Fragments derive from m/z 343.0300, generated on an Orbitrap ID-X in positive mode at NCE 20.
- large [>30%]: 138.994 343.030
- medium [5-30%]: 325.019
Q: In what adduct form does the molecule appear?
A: [M+H]+
Q: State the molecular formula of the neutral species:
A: C17H11ClN2O2S
Q: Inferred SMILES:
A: O=C(Nc1nc2c(s1)COc1ccccc1-2)c1ccccc1Cl
